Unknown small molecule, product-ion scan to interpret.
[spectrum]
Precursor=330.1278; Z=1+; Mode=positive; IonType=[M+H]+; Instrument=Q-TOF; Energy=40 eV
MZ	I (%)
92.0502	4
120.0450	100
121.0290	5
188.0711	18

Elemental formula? C17H19N3O2S. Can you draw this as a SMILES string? CC(C)c1cnc(NC(=O)c2ccc(NC(=O)C3CC3)cc2)s1. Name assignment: 4-cyclopropaneamido-N-[5-(propan-2-yl)-1,3-thiazol-2-yl]benzamide.
